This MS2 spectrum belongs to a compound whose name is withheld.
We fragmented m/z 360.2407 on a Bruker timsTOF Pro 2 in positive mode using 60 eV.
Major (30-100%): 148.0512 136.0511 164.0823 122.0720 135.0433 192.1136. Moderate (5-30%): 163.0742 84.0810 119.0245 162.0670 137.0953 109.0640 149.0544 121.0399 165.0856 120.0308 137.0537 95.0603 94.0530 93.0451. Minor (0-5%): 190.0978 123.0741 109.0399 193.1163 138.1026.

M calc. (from [M+H]+): 360.2407 - 1.0073 = 359.2334 Da
Of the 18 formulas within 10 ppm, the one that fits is C19H29N5O2 (+3.6 ppm, RDBE 8).
Top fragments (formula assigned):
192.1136 C10H14N3O+, loss of C9H16N2O
164.0823 C8H10N3O+, loss of C11H20N2O
162.0670 C8H8N3O+, loss of C11H22N2O
148.0512 C7H6N3O+, loss of C12H24N2O
137.0953 C9H13O+, loss of C10H17N5O
136.0511 C6H6N3O+, loss of C13H24N2O
122.0720 C6H8N3+, loss of C13H22N2O2
119.0245 C6H3N2O+, loss of C13H27N3O
84.0810 C5H10N+, loss of C14H20N4O2; tetrahydropyridinium (piperidine type)
Structural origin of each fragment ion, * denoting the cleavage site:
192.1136 *C(=O)Nc1ccc(N(CC)CC)nc1
136.0511 *NC(=O)Nc1ccc(*)nc1
119.0245 *C(=O)Nc1ccc(*)nc1
84.0810 *C1CCN(*)CC1
So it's CCN(CC)c1ccc(NC(=O)NC2CCN(C(=O)C3CC3)CC2)cn1, which fits C19H29N5O2.
